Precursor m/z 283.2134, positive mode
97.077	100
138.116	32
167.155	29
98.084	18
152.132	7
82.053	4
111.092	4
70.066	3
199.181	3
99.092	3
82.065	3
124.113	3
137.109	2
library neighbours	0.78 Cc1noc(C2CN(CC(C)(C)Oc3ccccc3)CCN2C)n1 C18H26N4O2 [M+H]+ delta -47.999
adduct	[M+H]+
neutral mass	282.2056
formula	C14H26N4O2
groups	methoxy, tertiary amine, piperazine
smiles	CCC(C)(CN1CCN(C)C(c2nc(C)no2)C1)OC
instrument	Bruker timsTOF Pro 2
collision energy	40 eV
ccs	162.5
